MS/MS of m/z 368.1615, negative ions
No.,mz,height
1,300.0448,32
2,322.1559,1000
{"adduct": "[M+HCOO]-", "formula": "C19H21N3O2", "fragments": "322.1559 C19H20N3O2-", "neutral_losses": "CH2O2 (formic acid from the adduct) to 322.1559", "groups": "amide; benzene ring; pyridine", "smiles": "c1(C(=O)NC2CCCCC2)cccc(NC(=O)c2cccnc2)c1", "instrument": "Orbitrap ID-X", "collision_energy": "15% (normalized)"}
